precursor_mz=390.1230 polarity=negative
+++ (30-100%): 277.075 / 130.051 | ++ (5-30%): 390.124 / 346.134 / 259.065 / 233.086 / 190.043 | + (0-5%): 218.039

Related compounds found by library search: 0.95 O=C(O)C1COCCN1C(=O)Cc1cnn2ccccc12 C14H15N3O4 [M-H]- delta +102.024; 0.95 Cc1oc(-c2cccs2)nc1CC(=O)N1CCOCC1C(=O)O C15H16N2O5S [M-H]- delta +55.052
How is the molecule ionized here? [M-H]-
Formulas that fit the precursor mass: C19H22ClN3O4 (+1.0 ppm), C16H23ClFN3O5 (-1.9 ppm), C13H26FNO9S (-2.4 ppm); 126 CHNOPSFCl formulas within 10 ppm
Proposed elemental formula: C19H22ClN3O4
Exercise: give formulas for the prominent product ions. 346.134 C18H21ClN3O2-, 259.065 C14H12ClN2O-, 233.086 C13H14ClN2-, 190.043 C11H9ClN-, 130.051 C5H8NO3-
Structure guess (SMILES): Cc1ccc(-n2nc(C)c(CC(=O)N3CCOCC3C(=O)O)c2C)cc1Cl
Which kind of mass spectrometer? Bruker timsTOF Pro 2
CE: 20/40/60 eV combined
Collision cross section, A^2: 197.3
